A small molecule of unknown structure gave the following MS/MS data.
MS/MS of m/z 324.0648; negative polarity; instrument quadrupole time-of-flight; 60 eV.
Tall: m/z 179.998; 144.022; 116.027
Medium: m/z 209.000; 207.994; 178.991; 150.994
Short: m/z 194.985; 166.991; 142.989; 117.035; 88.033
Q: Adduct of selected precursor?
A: [M-H]-
Q: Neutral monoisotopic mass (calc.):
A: 325.0717
Q: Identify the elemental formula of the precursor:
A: C15H15ClNO5-
Q: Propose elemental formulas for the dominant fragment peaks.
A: 209.000 C10H6ClO3-; 179.998 C9H5ClO2-; 178.991 C9H4ClO2-
Q: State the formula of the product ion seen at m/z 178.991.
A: C9H4ClO2-
Q: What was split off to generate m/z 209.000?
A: C5H9NO2
Q: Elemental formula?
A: C15H16ClNO5
Q: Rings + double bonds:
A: 8
Q: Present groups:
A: phenol, alcohol, tertiary amine, benzene ring, pyrrolidine, aryl chloride
Q: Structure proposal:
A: O=c1cc(CN2CC(O)CC2CO)c2cc(Cl)c(O)cc2o1
Q: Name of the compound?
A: 6-chloro-7-hydroxy-4-{[(2S,4S)-4-hydroxy-2-(hydroxymethyl)pyrrolidin-1-yl]methyl}-2H-chromen-2-one
